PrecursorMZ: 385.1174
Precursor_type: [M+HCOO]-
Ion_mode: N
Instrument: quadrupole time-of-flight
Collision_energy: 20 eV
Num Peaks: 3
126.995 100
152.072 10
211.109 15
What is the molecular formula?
C16H21ClN2O4
Peak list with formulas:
211.109 C10H15N2O3-, 152.072 C8H10NO2-, 126.995 C6H4ClO-
Identify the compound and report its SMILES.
NC(=O)CC1(O)CCCN(C(=O)CCOc2ccccc2Cl)C1
Assigned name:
2-{1-[3-(2-chlorophenoxy)propanoyl]-3-hydroxypiperidin-3-yl}acetamide
